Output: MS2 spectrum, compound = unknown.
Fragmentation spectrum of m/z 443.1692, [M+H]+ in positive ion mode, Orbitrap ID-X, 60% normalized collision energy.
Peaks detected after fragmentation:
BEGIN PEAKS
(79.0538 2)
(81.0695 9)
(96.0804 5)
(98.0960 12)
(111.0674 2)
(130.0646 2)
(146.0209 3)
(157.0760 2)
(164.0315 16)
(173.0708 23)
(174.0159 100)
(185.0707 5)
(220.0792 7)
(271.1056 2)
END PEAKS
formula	C23H21F3N4O2
smiles	O=C(c1ccc(C(F)(F)F)nc1)N1CCC(Cn2nc(-c3ccccc3)ccc2=O)CC1
